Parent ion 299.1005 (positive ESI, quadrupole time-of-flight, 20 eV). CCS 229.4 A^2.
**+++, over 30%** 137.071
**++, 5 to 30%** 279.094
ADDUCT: [M+H]+
FORMULA: C14H13F3N2O2
FRAGMENTS: 279.094 C14H13F2N2O2+, 137.071 C7H9N2O+
SMILES: Cc1cnn(CCOc2ccccc2C(F)(F)F)c(=O)c1
NAME: 5-methyl-2-{2-[2-(trifluoromethyl)phenoxy]ethyl}-2,3-dihydropyridazin-3-one
